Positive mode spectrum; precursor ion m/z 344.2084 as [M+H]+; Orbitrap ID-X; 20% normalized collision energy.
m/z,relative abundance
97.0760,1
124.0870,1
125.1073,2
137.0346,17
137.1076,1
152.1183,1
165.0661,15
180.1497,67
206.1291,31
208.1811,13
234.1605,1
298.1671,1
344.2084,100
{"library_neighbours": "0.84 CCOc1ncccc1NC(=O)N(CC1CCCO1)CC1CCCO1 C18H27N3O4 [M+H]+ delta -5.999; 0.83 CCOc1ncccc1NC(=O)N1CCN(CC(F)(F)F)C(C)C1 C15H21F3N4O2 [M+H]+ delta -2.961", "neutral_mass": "343.2008", "formula": "C18H25N5O2", "fragments": "206.1291 C11H16N3O+; 180.1497 C10H18N3+; 137.0346 C6H5N2O2+", "smiles": "CCOc1ncccc1NC(=O)N1CCn2nc(C(C)(C)C)cc2C1"}
